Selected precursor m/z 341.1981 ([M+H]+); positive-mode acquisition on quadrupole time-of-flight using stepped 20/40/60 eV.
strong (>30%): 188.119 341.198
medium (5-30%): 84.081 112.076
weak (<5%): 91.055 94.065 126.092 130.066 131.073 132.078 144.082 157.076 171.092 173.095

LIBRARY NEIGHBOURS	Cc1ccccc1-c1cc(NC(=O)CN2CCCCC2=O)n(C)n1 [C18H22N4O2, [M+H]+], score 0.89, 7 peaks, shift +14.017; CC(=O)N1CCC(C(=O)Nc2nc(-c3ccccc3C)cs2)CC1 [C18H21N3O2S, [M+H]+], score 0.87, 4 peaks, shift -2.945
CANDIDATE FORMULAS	C19H24N4O2 (+2.6 ppm), C14H24F4N4O (+6.5 ppm), C16H28N4O2S (-7.3 ppm), C17H23F3N4 (+9.8 ppm); 37 CHNOPSFCl formulas within 10 ppm
FORMULA	C19H24N4O2
FRAGMENTS	188.119 C11H14N3+; 126.092 C7H12NO+; 112.076 C6H10NO+; 84.081 C5H10N+
SMILES	CC(=O)N1CCC(C(=O)Nc2cc(-c3ccccc3C)nn2C)CC1
